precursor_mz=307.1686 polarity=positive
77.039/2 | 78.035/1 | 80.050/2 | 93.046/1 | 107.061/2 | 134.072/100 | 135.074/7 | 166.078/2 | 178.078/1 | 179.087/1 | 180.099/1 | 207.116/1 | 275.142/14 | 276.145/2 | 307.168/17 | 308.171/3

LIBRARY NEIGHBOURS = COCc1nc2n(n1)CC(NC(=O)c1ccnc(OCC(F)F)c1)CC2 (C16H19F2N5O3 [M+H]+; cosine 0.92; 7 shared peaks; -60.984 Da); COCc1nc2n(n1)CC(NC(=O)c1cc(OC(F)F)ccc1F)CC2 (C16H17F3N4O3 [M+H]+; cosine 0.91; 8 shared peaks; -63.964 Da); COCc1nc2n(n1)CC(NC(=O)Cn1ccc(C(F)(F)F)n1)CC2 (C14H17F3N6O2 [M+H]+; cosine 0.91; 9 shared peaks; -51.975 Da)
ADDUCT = [M+H]+
CANDIDATE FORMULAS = C13H26N2O4S (0.0 ppm), C14H19FN6O (+2.9 ppm), C8H21F3N6O3 (-4.6 ppm), C15H28Cl2N2 (-5.3 ppm), C9H22N8O2S (+8.8 ppm); 25 CHNOPSFCl formulas within 10 ppm
FORMULA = C14H19FN6O
PRECURSOR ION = C14H20FN6O+
RDBE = 8
NAME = 6-ethyl-5-fluoro-N-[2-(methoxymethyl)-5H,6H,7H,8H-[1,2,4]triazolo[1,5-a]pyridin-6-yl]pyrimidin-4-amine
SMILES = CCc1ncnc(NC2CCc3nc(COC)nn3C2)c1F
INSTRUMENT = Bruker timsTOF Pro 2
COLLISION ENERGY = 20/40/60 eV combined
CCS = 177.0
